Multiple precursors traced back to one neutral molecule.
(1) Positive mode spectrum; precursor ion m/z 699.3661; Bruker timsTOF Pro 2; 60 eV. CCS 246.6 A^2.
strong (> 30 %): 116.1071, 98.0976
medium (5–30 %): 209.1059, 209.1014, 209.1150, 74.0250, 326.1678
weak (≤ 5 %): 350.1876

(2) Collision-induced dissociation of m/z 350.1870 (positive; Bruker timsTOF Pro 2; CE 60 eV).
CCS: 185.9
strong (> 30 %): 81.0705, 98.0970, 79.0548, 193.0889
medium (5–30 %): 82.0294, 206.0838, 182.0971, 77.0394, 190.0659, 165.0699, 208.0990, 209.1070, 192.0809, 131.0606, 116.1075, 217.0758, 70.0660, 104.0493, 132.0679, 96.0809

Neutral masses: 349.1794 from 699.3661 as [2M+H]+; 349.1797 from 350.1870 as [M+H]+.
1. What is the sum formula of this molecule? C21H23N3O2
2. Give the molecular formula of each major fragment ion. from the [M+H]+ precursor, 193.0889 C14H11N+; 98.0970 C6H12N+; 82.0294 C4H4NO+; 81.0705 C6H9+; 79.0548 C6H7+
3. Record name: rac-(2R,5S)-5-hydroxy-2-methyl-N-(2-phenyl-1H-indol-3-yl)piperidine-1-carboxamide
4. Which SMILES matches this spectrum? CC1CCC(O)CN1C(=O)Nc1c(-c2ccccc2)[nH]c2ccccc12
